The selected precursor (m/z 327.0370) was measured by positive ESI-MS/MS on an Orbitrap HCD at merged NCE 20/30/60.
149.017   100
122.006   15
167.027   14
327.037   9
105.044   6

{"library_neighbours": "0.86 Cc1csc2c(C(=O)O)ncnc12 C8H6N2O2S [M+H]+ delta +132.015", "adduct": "[M+H]+", "neutral_mass": "326.0296", "candidate_formulas": "C14H9ClF6 (+0.1 ppm), C15H10N4OS2 (+0.4 ppm), C11H13ClF2N2O3S (-1.9 ppm), C9H13Cl2FN6S (+4.2 ppm); 56 CHNOPSFCl formulas within 5 ppm", "formula": "C15H10N4OS2", "fragments": "149.017 C7H5N2S+", "smiles": "c12ccccc1c(=O)nc(SCc1cccc3nsnc13)[nH]2"}
